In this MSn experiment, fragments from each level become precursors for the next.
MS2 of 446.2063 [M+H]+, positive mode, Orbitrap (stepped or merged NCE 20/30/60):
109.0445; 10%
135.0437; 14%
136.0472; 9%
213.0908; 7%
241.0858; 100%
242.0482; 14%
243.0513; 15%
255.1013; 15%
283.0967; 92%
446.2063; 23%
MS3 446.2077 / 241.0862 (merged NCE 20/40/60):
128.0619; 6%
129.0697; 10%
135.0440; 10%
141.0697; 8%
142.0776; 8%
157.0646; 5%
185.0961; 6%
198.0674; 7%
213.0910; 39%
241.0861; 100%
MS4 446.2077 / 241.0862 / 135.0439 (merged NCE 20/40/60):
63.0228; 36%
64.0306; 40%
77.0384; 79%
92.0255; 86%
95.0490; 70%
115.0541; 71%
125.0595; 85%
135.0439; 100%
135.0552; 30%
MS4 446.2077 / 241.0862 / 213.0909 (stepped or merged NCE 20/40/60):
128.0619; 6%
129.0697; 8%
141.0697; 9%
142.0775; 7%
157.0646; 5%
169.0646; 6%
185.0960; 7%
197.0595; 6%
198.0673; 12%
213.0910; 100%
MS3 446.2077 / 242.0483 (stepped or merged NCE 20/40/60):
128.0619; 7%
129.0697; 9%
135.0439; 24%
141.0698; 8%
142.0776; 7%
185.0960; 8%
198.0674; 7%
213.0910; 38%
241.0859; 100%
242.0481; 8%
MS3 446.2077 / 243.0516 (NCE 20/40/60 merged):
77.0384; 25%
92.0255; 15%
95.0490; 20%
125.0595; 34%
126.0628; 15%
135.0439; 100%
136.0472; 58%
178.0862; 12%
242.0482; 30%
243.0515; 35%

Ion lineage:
C26H28N3O4+, minus C11H15N3O gives C15H13O3+, minus CO gives C14H13O2+
Formula: C26H27N3O4
Name: 2-[4-(3-{2,3,5-trimethyl-7-oxofuro[3,2-g]chromen-6-yl}propanoyl)piperazin-1-yl]pyridin-1-ium
Smiles: n1ccccc1N1CCN(C(=O)CCc2c(C)c3cc4c(C)c(C)oc4cc3oc2=O)CC1
